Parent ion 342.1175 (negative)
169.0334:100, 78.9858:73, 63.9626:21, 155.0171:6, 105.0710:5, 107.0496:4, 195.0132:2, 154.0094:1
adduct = [M-H]-
formula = C19H21NO3S
fragments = 169.0334 C8H9O2S-, 155.0171 C7H7O2S-, 105.0710 C8H9-, 78.9858 CH3O2S-, 63.9626 O2S-
smiles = C1CC1C(NC(=O)CS(=O)(=O)c1cccc(C)c1)c1ccccc1
instrument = Bruker timsTOF Pro 2
collision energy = 40 eV
ccs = 184.0
